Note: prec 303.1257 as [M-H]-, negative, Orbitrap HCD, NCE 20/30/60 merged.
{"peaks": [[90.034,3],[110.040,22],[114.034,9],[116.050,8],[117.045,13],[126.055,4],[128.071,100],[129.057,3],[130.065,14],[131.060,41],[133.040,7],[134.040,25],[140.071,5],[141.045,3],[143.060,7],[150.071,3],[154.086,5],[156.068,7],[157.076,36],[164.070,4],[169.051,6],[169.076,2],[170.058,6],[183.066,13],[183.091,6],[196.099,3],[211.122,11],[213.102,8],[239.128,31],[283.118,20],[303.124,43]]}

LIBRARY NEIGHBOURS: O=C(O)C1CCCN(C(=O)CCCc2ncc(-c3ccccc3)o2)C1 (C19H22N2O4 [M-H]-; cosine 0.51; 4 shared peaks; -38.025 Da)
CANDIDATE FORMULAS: C15H25FOS2 (-0.4 ppm), C11H22F2O7 (-1.3 ppm), C15H17FN4O2 (-1.9 ppm), C8H17FN10S (-4.2 ppm), C14H24O5S (-4.8 ppm); 19 CHNOPSFCl formulas within 5 ppm
FORMULA: C15H17FN4O2
NEUTRAL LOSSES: FH (hydrogen fluoride) to 283.118
SMILES: O=C(O)C1CCN(Cc2cnnn2-c2ccccc2F)CC1
